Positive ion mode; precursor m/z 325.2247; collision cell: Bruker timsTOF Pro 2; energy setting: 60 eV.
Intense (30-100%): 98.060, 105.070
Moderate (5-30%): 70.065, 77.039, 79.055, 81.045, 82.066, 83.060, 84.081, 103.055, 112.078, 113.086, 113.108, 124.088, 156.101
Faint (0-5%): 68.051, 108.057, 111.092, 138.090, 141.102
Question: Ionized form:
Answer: [M+H]+
Question: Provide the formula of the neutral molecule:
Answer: C16H28N4O3
Question: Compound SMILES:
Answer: CC(C)(O)C(=O)N1CCCN(Cc2noc(C(C)(C)C)n2)CC1
